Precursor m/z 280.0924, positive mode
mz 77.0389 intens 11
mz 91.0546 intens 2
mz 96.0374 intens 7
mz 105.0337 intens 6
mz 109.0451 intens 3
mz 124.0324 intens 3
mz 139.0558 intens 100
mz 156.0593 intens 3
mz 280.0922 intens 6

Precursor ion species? [M+H]+
Predicted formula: C13H14FN3OS
What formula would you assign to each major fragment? 139.0558 C8H8FO+; 105.0337 C7H5O+; 96.0374 C6H5F+; 77.0389 C6H5+
Structure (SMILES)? COc1ccc(CSc2nc(C)cc(N)n2)cc1F
Instrument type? Bruker timsTOF Pro 2
Energy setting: 20/40/60 eV combined
Collision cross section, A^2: 162.7
